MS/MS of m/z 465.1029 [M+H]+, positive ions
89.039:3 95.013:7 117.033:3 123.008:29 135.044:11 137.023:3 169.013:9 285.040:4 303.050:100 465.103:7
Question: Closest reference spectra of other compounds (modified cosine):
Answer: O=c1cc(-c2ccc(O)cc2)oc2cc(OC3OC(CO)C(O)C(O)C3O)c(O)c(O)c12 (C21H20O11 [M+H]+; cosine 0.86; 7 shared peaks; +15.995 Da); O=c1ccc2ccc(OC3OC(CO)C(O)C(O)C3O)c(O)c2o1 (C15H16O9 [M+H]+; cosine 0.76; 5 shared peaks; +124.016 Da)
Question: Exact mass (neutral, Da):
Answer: 464.0955
Question: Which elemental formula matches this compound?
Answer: C21H20O12
Question: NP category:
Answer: Shikimates and Phenylpropanoids / Flavonoids
Question: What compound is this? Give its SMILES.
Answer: O=c1cc(-c2ccc(O)c(O)c2)oc2cc(OC3OC(CO)C(O)C(O)C3O)c(O)c(O)c12
Question: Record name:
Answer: 6-Hydroxyluteolin 7-glucoside
Question: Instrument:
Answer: Orbitrap ID-X, MSn scans merged into one pseudo-MS2
Question: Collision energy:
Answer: stepped or merged NCE 15/20/40/60
